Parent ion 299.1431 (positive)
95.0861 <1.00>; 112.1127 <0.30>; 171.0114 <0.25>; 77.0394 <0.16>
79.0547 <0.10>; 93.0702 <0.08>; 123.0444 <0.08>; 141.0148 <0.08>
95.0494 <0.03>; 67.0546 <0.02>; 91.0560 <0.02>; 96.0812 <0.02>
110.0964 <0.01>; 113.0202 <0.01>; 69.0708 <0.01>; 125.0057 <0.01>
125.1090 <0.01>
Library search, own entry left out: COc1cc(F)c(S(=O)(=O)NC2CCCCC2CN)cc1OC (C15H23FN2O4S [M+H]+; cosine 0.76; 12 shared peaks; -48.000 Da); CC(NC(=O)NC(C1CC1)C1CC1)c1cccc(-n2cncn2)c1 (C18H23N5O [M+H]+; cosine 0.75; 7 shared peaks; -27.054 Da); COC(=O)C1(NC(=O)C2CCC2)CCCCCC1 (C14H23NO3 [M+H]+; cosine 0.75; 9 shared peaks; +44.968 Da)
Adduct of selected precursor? [M+H]+
What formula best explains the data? C14H22N2O3S
Precursor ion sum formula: C14H23N2O3S+
Hallmark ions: 77.0394 = phenyl
Give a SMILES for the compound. c1ccc(OC)c(S(=O)(=O)NC2CCCCC2CN)c1
Proper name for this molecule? N-[2-(aminomethyl)cyclohexyl]-2-methoxybenzene-1-sulfonamide
Which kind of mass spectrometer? Bruker timsTOF Pro 2
CE: 40 eV
Collision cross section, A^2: 167.4
